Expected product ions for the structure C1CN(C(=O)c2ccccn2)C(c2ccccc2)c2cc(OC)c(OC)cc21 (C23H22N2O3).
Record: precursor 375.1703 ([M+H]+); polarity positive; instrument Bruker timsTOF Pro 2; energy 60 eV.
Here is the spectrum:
78.0339 , 100 / 91.0543 , 46 / 105.0701 , 26 / 115.0545 , 34
178.0782 , 39 / 179.0857 , 50 / 194.0729 , 25 / 207.0809 , 62
CCS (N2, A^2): 194.1
